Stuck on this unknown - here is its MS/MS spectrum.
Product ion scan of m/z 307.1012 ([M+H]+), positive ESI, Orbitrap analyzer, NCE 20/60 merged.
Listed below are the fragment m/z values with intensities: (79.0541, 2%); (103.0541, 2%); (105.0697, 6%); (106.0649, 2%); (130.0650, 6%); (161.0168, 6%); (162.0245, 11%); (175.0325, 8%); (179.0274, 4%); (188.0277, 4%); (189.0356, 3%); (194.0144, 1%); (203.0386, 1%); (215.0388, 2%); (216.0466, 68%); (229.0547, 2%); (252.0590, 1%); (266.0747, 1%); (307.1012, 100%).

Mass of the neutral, [M+H]+ basis: 307.1012 - 1.0073 = 306.0939 Da
Of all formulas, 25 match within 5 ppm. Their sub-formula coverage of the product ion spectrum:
C17H14N4S 0.0 ppm, 96%
C11H13F3N4O3 -0.2 ppm, 96%
C12H17F2N2O3P -1.8 ppm, 77%
C14H15FN4OS -3.7 ppm, 97%
C8H14F4N4O4 -3.9 ppm, 86%
Parsimony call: C17H14N4S (0.0 ppm, RDBE 13) beats C14H15FN4OS, which covers the fragments equally but needs more heteroatom kinds.
Diagnostic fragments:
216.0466 C10H8N4S+, loss of C7H7
105.0697 C8H9+, loss of C9H6N4S
Which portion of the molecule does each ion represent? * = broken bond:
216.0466 *Cc1nc2nccc(-c3ccsc3)n2n1
105.0697 *CCc1ccccc1
Answer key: EiM08-30574 (C17H14N4S); SMILES C(Cc1nc2nccc(-c3ccsc3)n2n1)c1ccccc1
Heads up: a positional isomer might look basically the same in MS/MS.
